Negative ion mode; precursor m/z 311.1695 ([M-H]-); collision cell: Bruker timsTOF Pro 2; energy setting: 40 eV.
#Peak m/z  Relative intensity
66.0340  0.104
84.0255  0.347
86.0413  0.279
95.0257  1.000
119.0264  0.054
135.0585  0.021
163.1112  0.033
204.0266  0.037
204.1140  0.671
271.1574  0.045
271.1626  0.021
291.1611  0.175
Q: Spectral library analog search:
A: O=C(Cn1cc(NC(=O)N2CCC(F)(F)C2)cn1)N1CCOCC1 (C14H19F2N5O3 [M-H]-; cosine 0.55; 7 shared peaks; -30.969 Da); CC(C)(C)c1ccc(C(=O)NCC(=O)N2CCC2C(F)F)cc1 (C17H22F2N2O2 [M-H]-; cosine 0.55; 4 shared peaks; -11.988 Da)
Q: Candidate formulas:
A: C14H29FO4S (-0.9 ppm), C15H22F2N4O (+1.9 ppm), C16H31Cl2F (-6.1 ppm), C17H25FO4 (+9.9 ppm); 24 CHNOPSFCl formulas within 10 ppm
Q: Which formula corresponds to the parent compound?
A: C15H22F2N4O
Q: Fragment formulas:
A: 204.1140 C11H14N3O-, 86.0413 C4H5FN-, 84.0255 C4H3FN-
Q: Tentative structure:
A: n1(C)cc(NC(=O)N2CCC(F)(F)C2)c(C2CCCCC2)n1
